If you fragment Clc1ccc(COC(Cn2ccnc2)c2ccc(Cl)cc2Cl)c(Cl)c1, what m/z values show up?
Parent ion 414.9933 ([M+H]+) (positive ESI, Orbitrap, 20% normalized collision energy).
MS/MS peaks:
(69.0445, 14%) C3H5N2+;
(119.0852, 3%);
(158.9760, 88%) C7H5Cl2+;
(227.0135, 16%) C10H9Cl2N2+;
(414.9927, 100%) C18H15Cl4N2O+
